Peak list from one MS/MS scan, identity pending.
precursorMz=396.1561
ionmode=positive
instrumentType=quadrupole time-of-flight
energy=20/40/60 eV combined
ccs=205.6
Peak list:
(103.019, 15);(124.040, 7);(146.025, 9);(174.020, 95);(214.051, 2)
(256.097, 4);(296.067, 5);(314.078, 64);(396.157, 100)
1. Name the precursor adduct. [M+H]+
2. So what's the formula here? C21H21N3O5
3. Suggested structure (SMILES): O=C1NC(=O)C2CN(C(=O)c3ccc4c(c3)C(=O)N(C3CCCCC3)C4=O)CC12
